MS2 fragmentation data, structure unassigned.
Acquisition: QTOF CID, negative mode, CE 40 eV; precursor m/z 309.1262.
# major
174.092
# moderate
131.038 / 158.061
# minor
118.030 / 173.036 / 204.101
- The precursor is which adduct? [M-H]-
- MolecularFormula: C15H19FN2O4
- SMILES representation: CC(NC(=O)c1ccc(NC(=O)CC(C)C)c(F)c1)C(=O)O
